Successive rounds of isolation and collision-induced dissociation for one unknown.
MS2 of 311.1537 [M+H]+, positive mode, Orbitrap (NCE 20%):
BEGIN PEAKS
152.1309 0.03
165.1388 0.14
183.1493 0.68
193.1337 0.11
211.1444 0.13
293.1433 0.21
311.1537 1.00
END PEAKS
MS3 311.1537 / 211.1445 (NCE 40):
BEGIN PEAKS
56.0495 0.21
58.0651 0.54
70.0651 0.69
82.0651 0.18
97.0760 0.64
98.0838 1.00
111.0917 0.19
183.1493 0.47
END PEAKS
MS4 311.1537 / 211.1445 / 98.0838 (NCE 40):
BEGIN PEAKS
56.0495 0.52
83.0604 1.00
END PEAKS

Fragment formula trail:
C14H23N4O2S+, minus C3H4N2S gives C11H19N2O2+, minus C6H9O2 gives C5H10N2+
Formula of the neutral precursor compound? C14H22N4O2S
What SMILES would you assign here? O=C(CN1CCN(CC(O)C2CC2)CC1)Nc1nccs1
